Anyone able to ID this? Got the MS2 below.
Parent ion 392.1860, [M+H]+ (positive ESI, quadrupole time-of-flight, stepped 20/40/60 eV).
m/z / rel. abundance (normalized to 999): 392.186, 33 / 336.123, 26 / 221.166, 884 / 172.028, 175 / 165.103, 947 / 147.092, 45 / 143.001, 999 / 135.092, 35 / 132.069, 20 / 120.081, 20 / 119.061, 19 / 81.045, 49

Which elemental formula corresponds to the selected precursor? C19H27ClN5O2+
Exercise: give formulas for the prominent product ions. 221.166 C13H21N2O+, 172.028 C6H7ClN3O+, 165.103 C9H13N2O+, 143.001 C5H4ClN2O+, 81.045 C4H5N2+
Based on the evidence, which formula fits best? C19H26ClN5O2
Anyone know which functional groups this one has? amide; pyrazole; aryl chloride
Compound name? 1-(1-tert-butyl-1H-pyrazol-4-yl)-2-(4-chloro-1-methyl-1H-pyrazole-3-carbonyl)-7-oxa-2-azaspiro[3.5]nonane
Structure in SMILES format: Cn1cc(Cl)c(C(=O)N2CC3(CCOCC3)C2c2cnn(C(C)(C)C)c2)n1
